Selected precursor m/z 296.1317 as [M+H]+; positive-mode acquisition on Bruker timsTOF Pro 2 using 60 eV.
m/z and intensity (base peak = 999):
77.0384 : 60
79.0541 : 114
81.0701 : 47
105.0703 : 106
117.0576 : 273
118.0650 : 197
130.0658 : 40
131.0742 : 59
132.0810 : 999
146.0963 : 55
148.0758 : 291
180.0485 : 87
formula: C15H21NO3S
smiles: Cc1cccc2c1N(S(=O)(=O)CCC1CCCO1)CC2
